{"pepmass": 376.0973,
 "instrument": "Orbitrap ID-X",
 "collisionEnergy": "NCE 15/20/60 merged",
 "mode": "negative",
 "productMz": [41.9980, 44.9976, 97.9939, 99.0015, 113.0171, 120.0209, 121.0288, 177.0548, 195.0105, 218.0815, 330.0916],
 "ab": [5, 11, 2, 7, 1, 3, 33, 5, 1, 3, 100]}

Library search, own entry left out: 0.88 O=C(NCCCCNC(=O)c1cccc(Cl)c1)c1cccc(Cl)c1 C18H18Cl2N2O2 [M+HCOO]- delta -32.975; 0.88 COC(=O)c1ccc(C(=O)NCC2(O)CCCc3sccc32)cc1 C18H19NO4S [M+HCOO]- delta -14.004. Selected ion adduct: [M+HCOO]-. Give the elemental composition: C16H17N3O3S. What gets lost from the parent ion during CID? CH2O2 (formic acid from the adduct) to 330.0916. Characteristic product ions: 41.9980 = cyanate. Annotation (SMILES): COC(=O)c1ccc(C(=O)NC2CCN(c3nccs3)C2)cc1.
